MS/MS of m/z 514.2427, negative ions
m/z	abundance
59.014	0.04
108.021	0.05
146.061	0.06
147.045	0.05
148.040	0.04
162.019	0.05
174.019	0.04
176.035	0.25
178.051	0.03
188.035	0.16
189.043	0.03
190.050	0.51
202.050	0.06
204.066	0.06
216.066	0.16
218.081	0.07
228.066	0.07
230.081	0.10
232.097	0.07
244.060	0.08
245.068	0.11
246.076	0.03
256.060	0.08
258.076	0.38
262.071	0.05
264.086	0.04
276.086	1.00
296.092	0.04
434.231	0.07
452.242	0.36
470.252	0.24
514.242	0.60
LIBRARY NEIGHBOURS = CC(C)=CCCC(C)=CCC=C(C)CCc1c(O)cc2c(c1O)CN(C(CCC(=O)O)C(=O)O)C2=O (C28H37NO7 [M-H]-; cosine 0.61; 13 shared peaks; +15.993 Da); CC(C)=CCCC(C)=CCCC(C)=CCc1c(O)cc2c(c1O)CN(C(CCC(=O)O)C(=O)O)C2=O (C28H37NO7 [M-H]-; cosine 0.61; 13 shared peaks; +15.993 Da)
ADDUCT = [M-H]-
FORMULA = C28H37NO8
NEUTRAL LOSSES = CO2 (carbon dioxide) to 470.252
CLASS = Organic acids and derivatives > Carboxylic acids and derivatives > Amino acids, peptides, and analogues
GROUPS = carboxylic acid, lactam, phenol, alcohol, benzene ring, prenyl
SMILES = c12c(O)cc3c(c1OC(C)(CCC=C(C)CCC=C(C)C)C(O)C2)CN(C(CCC(=O)O)C(=O)O)C3=O
INSTRUMENT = Orbitrap ID-X
COLLISION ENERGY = stepped or merged NCE 20/30/60
